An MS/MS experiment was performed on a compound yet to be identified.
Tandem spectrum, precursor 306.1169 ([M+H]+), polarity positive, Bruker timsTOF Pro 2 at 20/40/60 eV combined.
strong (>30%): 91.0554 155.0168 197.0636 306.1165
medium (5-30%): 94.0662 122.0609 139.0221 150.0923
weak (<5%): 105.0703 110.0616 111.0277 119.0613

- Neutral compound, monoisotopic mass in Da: 305.1086
- What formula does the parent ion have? C16H20NO3S+
- Exercise: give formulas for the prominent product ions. 197.0636 C10H13O2S+, 155.0168 C7H7O2S+, 150.0923 C9H12NO+, 139.0221 C7H7OS+, 122.0609 C7H8NO+, 94.0662 C6H8N+, 91.0554 C7H7+
- State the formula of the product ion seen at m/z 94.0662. C6H8N+
- Which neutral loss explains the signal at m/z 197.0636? C6H7NO
- Provide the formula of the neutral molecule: C16H19NO3S
- RDB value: 8
- Can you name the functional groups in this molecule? benzene ring; pyridine
- Give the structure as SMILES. Cc1ccc(S(=O)(=O)CCCn2ccc(C)cc2=O)cc1
